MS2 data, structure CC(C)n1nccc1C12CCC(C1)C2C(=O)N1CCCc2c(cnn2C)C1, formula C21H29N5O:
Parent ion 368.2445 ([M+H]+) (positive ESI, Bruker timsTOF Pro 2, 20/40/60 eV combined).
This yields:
**above 30% of base peak** 368.245, 175.087, 133.076
**5-30%** 326.198, 152.119, 147.092, 109.076
CCS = 189.4
